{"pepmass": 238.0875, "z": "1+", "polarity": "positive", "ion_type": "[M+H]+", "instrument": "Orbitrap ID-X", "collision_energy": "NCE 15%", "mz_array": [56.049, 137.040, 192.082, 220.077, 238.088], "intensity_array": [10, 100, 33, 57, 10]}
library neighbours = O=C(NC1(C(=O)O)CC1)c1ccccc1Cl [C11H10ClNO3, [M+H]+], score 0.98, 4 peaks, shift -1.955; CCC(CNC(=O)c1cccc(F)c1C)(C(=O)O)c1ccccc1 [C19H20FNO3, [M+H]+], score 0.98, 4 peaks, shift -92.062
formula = C12H12FNO3
fragments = 220.077 C12H11FNO2+, 192.082 C11H11FNO+, 137.040 C8H6FO+, 56.049 C3H6N+
smiles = Cc1ccc(F)c(C(=O)NC2(C(=O)O)CC2)c1
